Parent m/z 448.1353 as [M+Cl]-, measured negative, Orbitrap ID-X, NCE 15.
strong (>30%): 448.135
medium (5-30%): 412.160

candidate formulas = C23H27NO4S (-0.4 ppm), C10H26F3N7O5S (-2.2 ppm), C17H33Cl2N3O2S (-2.8 ppm), C20H28FNO5S (-3.2 ppm), C18H22F3N5O3 (-3.8 ppm); 63 CHNOPSFCl formulas within 5 ppm
formula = C23H27NO4S
neutral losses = ClH (hydrogen chloride) to 412.160
rdbe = 11
groups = amide; sulfone; benzene ring
smiles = CC1(CNC(=O)c2cccc(S(=O)(=O)Cc3ccccc3)c2)CCOC1C1CC1
